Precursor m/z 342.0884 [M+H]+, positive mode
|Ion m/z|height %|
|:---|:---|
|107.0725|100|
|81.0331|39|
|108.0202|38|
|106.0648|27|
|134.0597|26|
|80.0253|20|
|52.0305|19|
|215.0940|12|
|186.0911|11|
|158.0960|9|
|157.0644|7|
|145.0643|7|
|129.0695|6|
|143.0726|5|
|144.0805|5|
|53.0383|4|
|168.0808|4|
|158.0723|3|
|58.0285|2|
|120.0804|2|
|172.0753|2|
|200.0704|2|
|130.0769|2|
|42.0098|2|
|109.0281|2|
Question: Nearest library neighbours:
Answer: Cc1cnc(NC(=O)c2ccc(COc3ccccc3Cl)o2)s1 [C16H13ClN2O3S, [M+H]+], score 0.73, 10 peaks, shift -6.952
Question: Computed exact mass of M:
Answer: 341.0819
Question: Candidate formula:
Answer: C19H16ClNO3
Question: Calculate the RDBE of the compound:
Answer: 12
Question: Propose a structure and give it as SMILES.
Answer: CN(C(=O)c1ccc(COc2ccccc2Cl)o1)c1ccccc1
Question: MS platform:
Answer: Orbitrap ID-X
Question: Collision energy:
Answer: 60% (normalized)
